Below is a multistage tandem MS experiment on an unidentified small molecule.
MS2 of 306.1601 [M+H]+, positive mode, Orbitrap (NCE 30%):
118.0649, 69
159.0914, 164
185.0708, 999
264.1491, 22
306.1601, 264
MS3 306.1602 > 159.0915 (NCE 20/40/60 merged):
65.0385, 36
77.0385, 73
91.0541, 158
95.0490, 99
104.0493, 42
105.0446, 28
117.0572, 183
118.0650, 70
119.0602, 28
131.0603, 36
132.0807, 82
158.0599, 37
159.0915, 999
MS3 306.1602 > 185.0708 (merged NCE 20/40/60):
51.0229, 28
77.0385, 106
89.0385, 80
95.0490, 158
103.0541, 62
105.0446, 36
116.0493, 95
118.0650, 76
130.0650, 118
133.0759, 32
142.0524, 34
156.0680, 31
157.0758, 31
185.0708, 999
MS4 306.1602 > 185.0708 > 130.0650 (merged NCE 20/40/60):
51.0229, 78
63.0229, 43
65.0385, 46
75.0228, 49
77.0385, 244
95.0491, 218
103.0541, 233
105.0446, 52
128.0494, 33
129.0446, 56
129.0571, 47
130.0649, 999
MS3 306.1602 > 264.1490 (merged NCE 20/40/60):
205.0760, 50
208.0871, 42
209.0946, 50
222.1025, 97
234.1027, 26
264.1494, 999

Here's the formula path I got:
C19H20N3O+ -(C9H9NO)-> C10H11N2+
C19H20N3O+ -(C8H11N)-> C11H9N2O+ -(C2HNO)-> C9H8N+
C19H20N3O+ -(C2H2O)-> C17H18N3+
- What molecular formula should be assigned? C19H19N3O
- Translate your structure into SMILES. c1(C(=O)Nc2ccccc2CC)cnn(-c2ccccc2)c1C
